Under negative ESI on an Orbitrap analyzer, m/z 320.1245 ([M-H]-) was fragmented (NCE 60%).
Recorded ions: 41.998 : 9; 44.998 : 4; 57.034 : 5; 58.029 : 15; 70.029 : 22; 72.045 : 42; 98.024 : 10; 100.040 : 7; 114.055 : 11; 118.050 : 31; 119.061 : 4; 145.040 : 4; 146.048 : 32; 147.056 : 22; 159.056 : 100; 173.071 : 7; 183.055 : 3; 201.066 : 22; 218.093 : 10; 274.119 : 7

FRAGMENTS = 159.056 C9H7N2O-; 146.048 C8H6N2O-; 72.045 C3H6NO-
FORMULA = C15H19N3O5
SMILES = [nH]1c(=O)[nH]c2ccc(CCCC(=O)NCC(C)(O)C(=O)O)cc12
